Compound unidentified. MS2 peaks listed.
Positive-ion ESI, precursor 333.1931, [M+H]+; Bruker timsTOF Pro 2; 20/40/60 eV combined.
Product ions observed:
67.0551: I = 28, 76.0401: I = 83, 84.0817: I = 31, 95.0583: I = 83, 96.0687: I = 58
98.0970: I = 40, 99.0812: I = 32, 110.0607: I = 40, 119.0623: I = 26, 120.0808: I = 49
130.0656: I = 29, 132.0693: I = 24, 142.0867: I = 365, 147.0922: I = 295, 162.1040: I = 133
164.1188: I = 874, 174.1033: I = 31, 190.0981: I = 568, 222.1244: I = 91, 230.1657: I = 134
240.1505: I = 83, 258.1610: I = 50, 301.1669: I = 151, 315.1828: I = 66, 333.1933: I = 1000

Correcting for [M+H]+, the parent compound comes out at 333.1931 - 1.0073 = 332.1858 Da.
The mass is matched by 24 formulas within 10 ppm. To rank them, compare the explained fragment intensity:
C17H24N4O3 +3.0 ppm, 86%
C10H21FN10O2 +7.6 ppm, 67%
C11H25N8O2P +6.1 ppm, 59%
C12H22F2N8O -7.9 ppm, 54%
C14H25FN4O4 -0.5 ppm, 48%
Most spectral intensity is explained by C17H24N4O3; it sits at +3.0 ppm with RDBE 8.
Consistent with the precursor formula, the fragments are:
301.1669 C16H21N4O2+, loss of methanol (CH4O)
230.1657 C14H20N3+, loss of C3H5NO3
222.1244 C11H16N3O2+, loss of C6H9NO
190.0981 C10H12N3O+, loss of C7H13NO2
164.1188 C9H14N3+, loss of C8H11NO3
162.1040 C9H12N3+, loss of C8H13NO3
147.0922 C9H11N2+, loss of C8H14N2O3
142.0867 C7H12NO2+, loss of C10H13N3O
76.0401 C2H6NO2+, loss of C15H19N3O
Here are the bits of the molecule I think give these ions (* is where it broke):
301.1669 *C(=O)NC1(C(=O)Nc2ccc(N3CCCC3)cn2)CCCC1
190.0981 *C(=O)Nc1ccc(N2CCCC2)cn1
164.1188 *Nc1ccc(N2CCCC2)cn1
162.1040 *Nc1ccc(N2CCCC2)cn1
The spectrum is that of methyl N-(1-{[5-(pyrrolidin-1-yl)pyridin-2-yl]carbamoyl}cyclopentyl)carbamate, C17H24N4O3, SMILES COC(=O)NC1(C(=O)Nc2ccc(N3CCCC3)cn2)CCCC1.
